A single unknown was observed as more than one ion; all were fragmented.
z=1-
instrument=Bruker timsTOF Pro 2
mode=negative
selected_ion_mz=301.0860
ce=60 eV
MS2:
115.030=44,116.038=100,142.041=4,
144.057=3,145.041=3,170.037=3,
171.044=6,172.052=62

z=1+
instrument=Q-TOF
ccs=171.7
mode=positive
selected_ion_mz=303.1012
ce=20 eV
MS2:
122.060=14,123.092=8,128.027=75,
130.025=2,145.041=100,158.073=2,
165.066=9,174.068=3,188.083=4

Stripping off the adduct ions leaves 302.0933 from 301.0860 as [M-H]-; 302.0939 from 303.1012 as [M+H]+.
formula: C15H15ClN4O
fragments: from the [M+H]+ precursor, 145.041 C8H5N2O+; 128.027 C6H7ClN+; 123.092 C7H11N2+
smiles: CN(Cc1cc(Cl)cn1C)C(=O)c1ccc2[nH]cnc2c1
